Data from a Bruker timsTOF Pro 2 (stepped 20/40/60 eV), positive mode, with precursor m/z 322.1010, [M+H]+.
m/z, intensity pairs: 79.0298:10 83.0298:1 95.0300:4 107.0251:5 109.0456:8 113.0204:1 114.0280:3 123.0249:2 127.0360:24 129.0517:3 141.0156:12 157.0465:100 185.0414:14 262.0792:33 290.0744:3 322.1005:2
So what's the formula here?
C15H13F2N3O3
Suggested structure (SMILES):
COC(=O)C(c1cc(F)ccc1F)N(C)C(=O)c1cnccn1
